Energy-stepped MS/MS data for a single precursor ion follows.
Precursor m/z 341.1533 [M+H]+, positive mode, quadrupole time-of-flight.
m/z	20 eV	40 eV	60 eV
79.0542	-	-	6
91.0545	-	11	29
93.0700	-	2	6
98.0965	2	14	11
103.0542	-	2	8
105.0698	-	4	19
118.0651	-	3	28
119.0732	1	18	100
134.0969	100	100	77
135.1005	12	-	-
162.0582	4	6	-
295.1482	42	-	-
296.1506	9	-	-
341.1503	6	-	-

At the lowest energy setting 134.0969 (C9H12N+) is the base peak; at the highest, 119.0732 (C8H9N+) is.
1. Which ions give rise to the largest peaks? 295.1482 C15H23N2O2S+, 134.0969 C9H12N+, 119.0732 C8H9N+, 118.0651 C8H8N+, 105.0698 C8H9+, 98.0965 C6H12N+, 91.0545 C7H7+
2. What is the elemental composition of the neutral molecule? C16H24N2O4S
3. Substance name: 2-[(azepane-1-sulfonyl)(methyl)amino]-3-phenylpropanoic acid
4. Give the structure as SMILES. CN(C(Cc1ccccc1)C(=O)O)S(=O)(=O)N1CCCCCC1
